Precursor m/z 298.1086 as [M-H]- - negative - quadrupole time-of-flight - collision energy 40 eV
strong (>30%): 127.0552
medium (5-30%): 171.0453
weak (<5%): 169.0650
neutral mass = 299.1158
candidate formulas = C17H17NO4 (+0.4 ppm), C15H19F2NOS (+1.1 ppm), C9H21N3O6S (+2.6 ppm), C11H26NO2PS2 (+5.4 ppm), C10H22FN3O2S2 (+7.1 ppm); 32 CHNOPSFCl formulas within 10 ppm
formula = C17H17NO4
precursor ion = C17H16NO4-
fragments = 127.0552 C10H7-
smiles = O=C(c1ccc2ccccc2c1)N1CCOC(CC(=O)O)C1
